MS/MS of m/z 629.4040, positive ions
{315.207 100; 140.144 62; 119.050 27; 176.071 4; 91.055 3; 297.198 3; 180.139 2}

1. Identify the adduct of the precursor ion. [2M+H]+
2. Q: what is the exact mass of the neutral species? 314.1994
3. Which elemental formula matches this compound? C19H26N2O2
4. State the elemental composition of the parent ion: C38H53N4O4+
5. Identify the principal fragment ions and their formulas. 315.207 C19H27N2O2+; 140.144 C9H18N+; 119.050 C8H7O+
6. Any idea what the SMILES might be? c1(C(=O)NCC(=O)N2CCC3(CCC(C)C3)C2)ccccc1C
7. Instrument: Bruker timsTOF Pro 2
8. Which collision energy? 20/40/60 eV combined
